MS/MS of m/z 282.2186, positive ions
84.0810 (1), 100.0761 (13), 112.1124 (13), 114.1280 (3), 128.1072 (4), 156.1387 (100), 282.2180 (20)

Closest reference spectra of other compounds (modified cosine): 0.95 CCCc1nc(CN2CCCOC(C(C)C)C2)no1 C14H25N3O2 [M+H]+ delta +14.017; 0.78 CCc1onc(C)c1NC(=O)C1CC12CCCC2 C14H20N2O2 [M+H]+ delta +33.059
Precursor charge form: [M+H]+
Neutral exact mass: 281.2103
Possible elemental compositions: C12H28FN3O3 (-0.5 ppm), C8H27N9S (+1.1 ppm), C15H27N3O2 (+3.5 ppm), C10H28ClN7 (+6.6 ppm), C8H24FN9O (+9.0 ppm); 6 CHNOPSFCl formulas within 10 ppm
MolecularFormula: C15H27N3O2
SMILES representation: CC(C)C1CN(Cc2noc(C(C)(C)C)n2)CCCO1
MS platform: Bruker timsTOF Pro 2
Which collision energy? 20/40/60 eV combined
Collision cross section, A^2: 170.4
